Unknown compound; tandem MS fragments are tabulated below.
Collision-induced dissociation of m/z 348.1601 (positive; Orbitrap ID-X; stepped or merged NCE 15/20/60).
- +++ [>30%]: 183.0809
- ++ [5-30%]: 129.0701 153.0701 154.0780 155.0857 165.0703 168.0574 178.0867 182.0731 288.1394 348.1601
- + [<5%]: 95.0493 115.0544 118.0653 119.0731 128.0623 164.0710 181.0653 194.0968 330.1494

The [M+H]+ assignment implies a neutral mass of 348.1601 - 1.0073 = 347.1528 Da.
At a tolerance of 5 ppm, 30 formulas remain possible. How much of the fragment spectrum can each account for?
C19H22FNO4 -1.3 ppm, 99%
C22H21NO3 +2.0 ppm, 100%
C17H22ClN5O +4.4 ppm, 99%
Parsimony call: C22H21NO3 (+2.0 ppm, RDBE 13) beats C19H22FNO4, which covers the fragments equally but needs more heteroatom kinds.
Product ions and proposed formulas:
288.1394 C20H18NO+, loss of acetic acid (C2H4O2)
183.0809 C13H11O+, loss of C9H11NO2
168.0574 C12H8O+, loss of C10H14NO2
165.0703 C13H9+, loss of C9H13NO3
155.0857 C12H11+, loss of C10H11NO3
The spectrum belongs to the C22H21NO3 compound O=C(O)CCc1ccc(NCc2cccc(Oc3ccccc3)c2)cc1.
Closely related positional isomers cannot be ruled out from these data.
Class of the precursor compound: Benzene and substituted derivatives / Phenylmethylamines
